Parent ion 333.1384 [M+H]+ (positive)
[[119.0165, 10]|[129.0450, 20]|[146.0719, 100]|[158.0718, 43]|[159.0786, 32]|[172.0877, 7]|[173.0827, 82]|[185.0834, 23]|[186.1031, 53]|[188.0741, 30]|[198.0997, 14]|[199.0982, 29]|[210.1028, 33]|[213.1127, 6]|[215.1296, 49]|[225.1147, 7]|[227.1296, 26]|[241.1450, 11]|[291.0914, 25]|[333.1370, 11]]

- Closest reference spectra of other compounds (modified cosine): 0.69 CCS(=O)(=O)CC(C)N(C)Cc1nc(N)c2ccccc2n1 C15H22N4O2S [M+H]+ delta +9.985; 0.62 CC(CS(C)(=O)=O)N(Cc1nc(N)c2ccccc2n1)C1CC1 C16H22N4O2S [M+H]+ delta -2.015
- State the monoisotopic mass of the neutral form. 332.1307
- Which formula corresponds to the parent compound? C16H20N4O2S
- Resolved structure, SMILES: C=CCN(Cc1nc(N)c2ccccc2n1)C1CCS(=O)(=O)C1
- Instrument: Bruker timsTOF Pro 2
- Which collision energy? 40 eV
- CCS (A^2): 173.3
